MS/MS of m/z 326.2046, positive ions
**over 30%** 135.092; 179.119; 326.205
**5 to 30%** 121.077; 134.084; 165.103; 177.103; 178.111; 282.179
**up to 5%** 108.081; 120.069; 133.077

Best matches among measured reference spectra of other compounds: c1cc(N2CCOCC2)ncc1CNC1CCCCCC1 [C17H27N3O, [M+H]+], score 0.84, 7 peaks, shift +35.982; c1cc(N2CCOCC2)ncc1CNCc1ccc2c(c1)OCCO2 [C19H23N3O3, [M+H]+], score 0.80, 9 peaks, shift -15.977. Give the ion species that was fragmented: [M+H]+. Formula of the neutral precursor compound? C17H25F2N3O. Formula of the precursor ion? C17H26F2N3O+. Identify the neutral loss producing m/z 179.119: C7H11F2N. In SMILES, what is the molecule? FC1(F)CCCCCC1NCc1ccc(N2CCOCC2)nc1. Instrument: Bruker timsTOF Pro 2. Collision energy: 40 eV. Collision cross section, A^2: 182.1.
